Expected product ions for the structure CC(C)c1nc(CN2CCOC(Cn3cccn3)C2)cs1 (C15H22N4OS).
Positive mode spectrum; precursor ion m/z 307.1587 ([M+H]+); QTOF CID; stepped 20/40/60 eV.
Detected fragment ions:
strong (>30%): 140.053 [C7H10NS+] 307.159 [C15H23N4OS+]
medium (5-30%): 70.995 142.052
weak (<5%): 70.065 [C4H8N+] 107.061 [C6H7N2+] 125.071 [C6H9N2O+] 239.122 [C12H19N2OS+]
Ion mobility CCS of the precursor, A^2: 167.3
